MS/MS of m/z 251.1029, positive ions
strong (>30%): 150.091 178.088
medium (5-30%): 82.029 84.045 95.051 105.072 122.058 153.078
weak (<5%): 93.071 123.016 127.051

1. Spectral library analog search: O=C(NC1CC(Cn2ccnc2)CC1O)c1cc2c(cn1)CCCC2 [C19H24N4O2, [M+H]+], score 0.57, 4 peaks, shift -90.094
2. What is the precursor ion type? [M+H]+
3. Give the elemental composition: C12H14N2O4
4. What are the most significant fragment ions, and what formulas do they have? 178.088 C10H12NO2+, 150.091 C9H12NO+, 95.051 C6H7O+, 84.045 C4H6NO+, 82.029 C4H4NO+
5. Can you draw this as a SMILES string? O=C1CCC(N2C(=O)C3CCCC3C2=O)C(=O)N1
6. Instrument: Bruker timsTOF Pro 2
7. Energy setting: 40 eV
8. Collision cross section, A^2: 151.2
